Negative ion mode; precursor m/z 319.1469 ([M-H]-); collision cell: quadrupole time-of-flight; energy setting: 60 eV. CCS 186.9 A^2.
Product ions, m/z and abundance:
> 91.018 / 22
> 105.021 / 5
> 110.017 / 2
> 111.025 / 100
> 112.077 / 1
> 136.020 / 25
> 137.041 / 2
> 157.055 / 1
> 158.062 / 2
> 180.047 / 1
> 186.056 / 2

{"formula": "C17H21FN2O3", "groups": "amide; phenol; benzene ring; pyrrolidine; aryl fluoride", "smiles": "O=C(NC1CCN(C(=O)C2CCCC2)C1)c1ccc(O)cc1F", "name": "N-(1-cyclopentanecarbonylpyrrolidin-3-yl)-2-fluoro-4-hydroxybenzamide"}
